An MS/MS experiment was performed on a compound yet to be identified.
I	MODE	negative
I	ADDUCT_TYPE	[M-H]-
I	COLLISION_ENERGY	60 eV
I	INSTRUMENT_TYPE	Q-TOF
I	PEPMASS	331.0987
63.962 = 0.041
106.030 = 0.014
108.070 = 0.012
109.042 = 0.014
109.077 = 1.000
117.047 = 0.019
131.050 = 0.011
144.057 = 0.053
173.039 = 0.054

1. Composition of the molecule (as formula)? C14H16N6O2S
2. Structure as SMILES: CC(C)n1cnc(S(=O)(=O)Nc2ncn(-c3ccccc3)n2)c1
3. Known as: N-(1-phenyl-1H-1,2,4-triazol-3-yl)-1-(propan-2-yl)-1H-imidazole-4-sulfonamide
